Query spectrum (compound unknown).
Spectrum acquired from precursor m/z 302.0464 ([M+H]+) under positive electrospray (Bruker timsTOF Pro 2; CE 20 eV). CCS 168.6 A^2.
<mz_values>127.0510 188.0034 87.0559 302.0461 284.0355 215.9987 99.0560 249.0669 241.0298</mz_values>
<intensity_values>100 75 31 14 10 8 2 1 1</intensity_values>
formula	C12H13Cl2N3O2
groups	amide; aniline nitrogen; urea; benzene ring; aryl chloride
smiles	Cc1c(Cl)cc(NCC(=O)N2CCNC2=O)cc1Cl
